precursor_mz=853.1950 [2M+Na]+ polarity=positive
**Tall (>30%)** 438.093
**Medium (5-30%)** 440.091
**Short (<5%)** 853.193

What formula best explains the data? C20H21N3O3S2
MS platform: Bruker timsTOF Pro 2
Which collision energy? 20 eV
CCS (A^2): 268.8
